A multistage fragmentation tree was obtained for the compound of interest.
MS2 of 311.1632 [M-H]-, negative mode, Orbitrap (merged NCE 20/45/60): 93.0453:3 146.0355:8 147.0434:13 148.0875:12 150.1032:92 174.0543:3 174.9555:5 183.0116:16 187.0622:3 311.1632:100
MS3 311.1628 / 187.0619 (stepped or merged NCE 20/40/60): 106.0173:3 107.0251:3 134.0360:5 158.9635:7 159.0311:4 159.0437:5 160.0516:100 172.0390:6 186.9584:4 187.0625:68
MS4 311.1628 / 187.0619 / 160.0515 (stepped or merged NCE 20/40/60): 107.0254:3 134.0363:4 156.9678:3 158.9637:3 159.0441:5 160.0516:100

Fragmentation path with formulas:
C16H19N6O-, minus C7H12N2 gives C9H7N4O-, minus CHN gives C8H6N3O-
- Neutral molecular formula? C16H20N6O
- Proposed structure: COc1ccc2[nH]c(CN3CCC(c4ncc[nH]4)CC3)nc2n1
